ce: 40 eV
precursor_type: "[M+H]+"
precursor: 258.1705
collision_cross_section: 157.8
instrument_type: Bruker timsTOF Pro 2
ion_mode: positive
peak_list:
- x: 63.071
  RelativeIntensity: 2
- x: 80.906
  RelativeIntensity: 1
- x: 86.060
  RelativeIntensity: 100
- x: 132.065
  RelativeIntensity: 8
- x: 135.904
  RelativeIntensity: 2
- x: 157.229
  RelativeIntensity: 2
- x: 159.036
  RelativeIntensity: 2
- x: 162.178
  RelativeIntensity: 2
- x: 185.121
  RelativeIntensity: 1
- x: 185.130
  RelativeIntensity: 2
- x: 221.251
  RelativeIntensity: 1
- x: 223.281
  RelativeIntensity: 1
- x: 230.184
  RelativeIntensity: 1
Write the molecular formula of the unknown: C13H23NO4
Q: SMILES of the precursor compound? CCCC(CCC)C(=O)N1CCOC(C(=O)O)C1
Record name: 4-(2-propylpentanoyl)morpholine-2-carboxylic acid
